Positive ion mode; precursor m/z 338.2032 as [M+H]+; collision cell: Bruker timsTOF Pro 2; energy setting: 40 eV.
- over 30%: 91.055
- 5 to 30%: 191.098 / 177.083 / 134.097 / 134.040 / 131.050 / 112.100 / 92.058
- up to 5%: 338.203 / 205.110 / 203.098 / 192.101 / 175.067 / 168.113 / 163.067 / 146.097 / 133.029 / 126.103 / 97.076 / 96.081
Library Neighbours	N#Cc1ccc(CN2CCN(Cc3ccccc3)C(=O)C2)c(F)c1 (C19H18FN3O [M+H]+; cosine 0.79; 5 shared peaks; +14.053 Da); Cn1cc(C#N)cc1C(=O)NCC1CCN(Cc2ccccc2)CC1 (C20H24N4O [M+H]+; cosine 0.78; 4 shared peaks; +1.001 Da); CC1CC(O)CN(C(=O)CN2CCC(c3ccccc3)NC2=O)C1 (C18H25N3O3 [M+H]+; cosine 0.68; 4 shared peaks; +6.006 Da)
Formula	C21H24FN3
Diagnostic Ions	91.055 = benzyl/tropylium
Groups	tertiary amine, nitrile, benzene ring, aryl fluoride
Name	2-[(4-benzyl-5-methyl-1,4-diazepan-1-yl)methyl]-6-fluorobenzonitrile
Smiles	CC1CCN(Cc2cccc(F)c2C#N)CCN1Cc1ccccc1
